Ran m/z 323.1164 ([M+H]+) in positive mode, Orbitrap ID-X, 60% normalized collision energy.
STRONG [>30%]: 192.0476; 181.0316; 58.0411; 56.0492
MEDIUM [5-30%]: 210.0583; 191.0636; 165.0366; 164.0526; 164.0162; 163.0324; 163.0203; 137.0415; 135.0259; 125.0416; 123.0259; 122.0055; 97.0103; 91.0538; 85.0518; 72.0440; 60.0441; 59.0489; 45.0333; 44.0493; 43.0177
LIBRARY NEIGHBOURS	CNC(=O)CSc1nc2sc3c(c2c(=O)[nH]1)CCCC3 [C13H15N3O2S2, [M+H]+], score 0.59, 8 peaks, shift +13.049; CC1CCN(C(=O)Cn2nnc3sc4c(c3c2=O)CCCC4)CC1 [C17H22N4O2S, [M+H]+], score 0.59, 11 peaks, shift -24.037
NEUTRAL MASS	322.1100
CANDIDATE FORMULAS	C8H21Cl2FN6O2 (+1.3 ppm), C13H20ClFN2O4 (-1.4 ppm), C14H18N4O3S (-2.6 ppm), C13H23Cl2F3O (+4.1 ppm), C14H15F5N2O (-4.1 ppm); 31 CHNOPSFCl formulas within 5 ppm
FORMULA	C14H18N4O3S
PRECURSOR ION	C14H19N4O3S+
FRAGMENTS	72.0440 C3H6NO+, 60.0441 C2H6NO+, 59.0489 C3H7O+, 56.0492 C3H6N+, 45.0333 C2H5O+, 44.0493 C2H6N+, 43.0177 C2H3O+
SMILES	COCCNC(=O)Cn1nnc2sc3c(c2c1=O)CCCC3
